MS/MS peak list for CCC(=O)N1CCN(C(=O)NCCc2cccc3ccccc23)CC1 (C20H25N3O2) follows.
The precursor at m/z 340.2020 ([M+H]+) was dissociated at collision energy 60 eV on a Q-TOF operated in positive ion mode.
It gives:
70.065 [0.08] = C4H8N+
71.060 [0.04] = C3H7N2+
85.076 [0.04] = C4H9N2+
87.092 [1.00] = C4H11N2+
100.076 [0.03] = C5H10NO+
113.071 [0.15] = C5H9N2O+
115.054 [0.06]
127.054 [0.06] = C10H7+
128.062 [0.03] = C10H8+
129.069 [0.06] = C10H9+
152.061 [0.02] = C12H8+
153.070 [0.11] = C12H9+
154.077 [0.07] = C12H10+
155.085 [0.14] = C12H11+
Collision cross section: 177.8
